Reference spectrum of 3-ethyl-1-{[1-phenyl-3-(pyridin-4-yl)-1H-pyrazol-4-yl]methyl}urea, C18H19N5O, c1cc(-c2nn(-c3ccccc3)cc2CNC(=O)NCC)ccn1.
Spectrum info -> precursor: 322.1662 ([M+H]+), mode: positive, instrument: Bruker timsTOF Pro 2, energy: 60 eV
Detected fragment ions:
234.103:999[C15H12N3+] 232.089:887[C15H10N3+] 157.064:867 131.061:843 233.095:801 117.058:782 104.050:727 204.081:664 206.085:643 193.087:596 156.057:533[C9H6N3+] 142.054:504[C9H6N2+] 222.104:414[C14H12N3+] 178.077:369 207.091:363
Collision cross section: 184.8
